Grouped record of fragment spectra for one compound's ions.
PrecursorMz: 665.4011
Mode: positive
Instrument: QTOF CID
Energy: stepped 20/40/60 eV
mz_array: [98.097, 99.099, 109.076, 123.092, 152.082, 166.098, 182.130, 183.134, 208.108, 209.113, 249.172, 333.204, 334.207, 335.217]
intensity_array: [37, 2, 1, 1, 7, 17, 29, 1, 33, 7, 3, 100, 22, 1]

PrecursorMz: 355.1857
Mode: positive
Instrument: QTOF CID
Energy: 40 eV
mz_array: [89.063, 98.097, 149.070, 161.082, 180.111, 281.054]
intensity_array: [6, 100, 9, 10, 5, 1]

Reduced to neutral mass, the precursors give 332.1969 from 665.4011 as [2M+H]+, 332.1965 from 355.1857 as [M+Na]+.
Formula	C16H24N6O2
Fragments	from the [2M+H]+ precursor, 333.204 C16H25N6O2+; 208.108 C10H14N3O2+; 182.130 C9H16N3O+; 166.098 C8H12N3O+; 98.097 C6H12N+
Smiles	CCCn1cc(NC(=O)N2CCCCCC2c2noc(C)n2)cn1
